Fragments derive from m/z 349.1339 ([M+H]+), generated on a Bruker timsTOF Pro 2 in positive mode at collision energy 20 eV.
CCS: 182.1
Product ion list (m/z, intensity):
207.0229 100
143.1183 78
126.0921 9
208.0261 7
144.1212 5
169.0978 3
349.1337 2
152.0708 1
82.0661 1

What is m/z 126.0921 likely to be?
C7H12NO+
Give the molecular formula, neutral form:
C16H20N4O3S
Hydrogen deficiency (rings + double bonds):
9
Functional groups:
amide, methoxy, urea, benzene ring, piperidine, thiazole
What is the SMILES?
COc1cccc2sc(NC(=O)N3CCC(CC(N)=O)CC3)nc12
